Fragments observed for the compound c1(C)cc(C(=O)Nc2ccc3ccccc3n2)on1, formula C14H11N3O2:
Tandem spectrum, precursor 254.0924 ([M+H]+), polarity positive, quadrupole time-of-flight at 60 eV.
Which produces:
74.016 2
75.024 9
77.039 16
82.030 24
101.039 42
117.058 3
128.050 100
155.061 2
CCS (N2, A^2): 154.9
